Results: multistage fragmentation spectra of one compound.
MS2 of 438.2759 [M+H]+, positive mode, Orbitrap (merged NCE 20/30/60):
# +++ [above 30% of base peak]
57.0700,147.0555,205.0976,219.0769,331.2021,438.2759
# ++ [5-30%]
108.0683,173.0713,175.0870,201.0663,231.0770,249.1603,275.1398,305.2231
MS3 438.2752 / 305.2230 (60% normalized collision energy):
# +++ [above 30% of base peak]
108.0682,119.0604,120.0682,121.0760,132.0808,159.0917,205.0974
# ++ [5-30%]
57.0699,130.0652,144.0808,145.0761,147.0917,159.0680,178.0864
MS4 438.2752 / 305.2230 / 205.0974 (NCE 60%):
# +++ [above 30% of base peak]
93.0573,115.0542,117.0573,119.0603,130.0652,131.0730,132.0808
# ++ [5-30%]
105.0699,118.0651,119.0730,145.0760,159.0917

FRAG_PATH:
C26H36N3O3+, minus C8H7NO gives C18H29N2O2+
Q: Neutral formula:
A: C26H35N3O3
Q: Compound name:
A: IDO-IN-4
Q: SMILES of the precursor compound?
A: Cc1ccc(NC(=O)Nc2cc(C3CC3C(=O)O)ccc2N(CC(C)C)CC(C)C)cc1
